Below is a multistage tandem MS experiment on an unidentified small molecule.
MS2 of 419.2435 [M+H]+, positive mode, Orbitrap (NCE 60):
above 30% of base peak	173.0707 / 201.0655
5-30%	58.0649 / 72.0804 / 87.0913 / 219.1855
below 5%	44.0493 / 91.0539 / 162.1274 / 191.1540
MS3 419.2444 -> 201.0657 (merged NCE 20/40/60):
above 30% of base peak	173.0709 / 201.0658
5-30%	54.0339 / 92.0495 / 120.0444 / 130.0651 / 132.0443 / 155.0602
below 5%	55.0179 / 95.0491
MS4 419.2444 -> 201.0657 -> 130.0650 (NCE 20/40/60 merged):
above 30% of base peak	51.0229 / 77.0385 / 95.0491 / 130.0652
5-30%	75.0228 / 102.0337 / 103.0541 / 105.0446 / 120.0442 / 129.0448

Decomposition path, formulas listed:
C25H31N4O2+ -(C14H22N2)-> C11H9N2O2+ -(C2HNO2)-> C9H8N+
Q: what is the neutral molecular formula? C25H30N4O2. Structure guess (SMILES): C(CCN1CCCN(C(=O)CCc2nc3ccccc3c(=O)[nH]2)CC1)c1ccccc1.
